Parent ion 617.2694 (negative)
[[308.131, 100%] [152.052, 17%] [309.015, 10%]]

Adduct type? [2M-H]-. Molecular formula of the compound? C16H20FNO4. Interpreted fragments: 152.052 C8H7FNO-. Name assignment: 3-[(3-fluoro-5-methylphenyl)formamido]-2-(oxan-4-yl)propanoic acid. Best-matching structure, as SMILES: Cc1cc(F)cc(C(=O)NCC(C(=O)O)C2CCOCC2)c1. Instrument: Bruker timsTOF Pro 2. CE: 20/40/60 eV combined. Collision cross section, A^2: 238.7.
